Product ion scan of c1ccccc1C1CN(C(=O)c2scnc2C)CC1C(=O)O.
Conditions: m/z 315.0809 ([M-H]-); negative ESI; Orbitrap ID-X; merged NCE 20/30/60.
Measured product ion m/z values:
ProductMz Abundance
===================
   98.006       100
   70.996        85
  315.080        40
  141.012        35
  117.071        34
  271.090        18
   41.998        13
